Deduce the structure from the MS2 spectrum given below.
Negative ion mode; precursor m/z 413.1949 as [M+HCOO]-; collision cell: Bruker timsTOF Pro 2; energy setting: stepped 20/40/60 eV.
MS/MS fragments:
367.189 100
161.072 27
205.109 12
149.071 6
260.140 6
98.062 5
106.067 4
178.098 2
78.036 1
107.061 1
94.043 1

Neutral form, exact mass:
368.1961
Precursor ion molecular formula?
C20H25N6O4-
What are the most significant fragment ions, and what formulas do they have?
367.189 C19H23N6O2-, 205.109 C10H13N4O-, 161.072 C9H9N2O-
What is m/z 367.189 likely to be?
C19H23N6O2-
What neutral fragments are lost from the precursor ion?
CH2O2 (formic acid from the adduct) to 367.189
Formula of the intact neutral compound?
C19H24N6O2
Q: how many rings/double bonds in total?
11
Present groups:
amide, aniline nitrogen, pyridine, piperidine, pyrimidine
Give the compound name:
N-[(pyridin-3-yl)methyl]-3-{[1-(pyrimidin-2-yl)piperidin-3-yl]formamido}propanamide
Write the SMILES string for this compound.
O=C(CCNC(=O)C1CCCN(c2ncccn2)C1)NCc1cccnc1
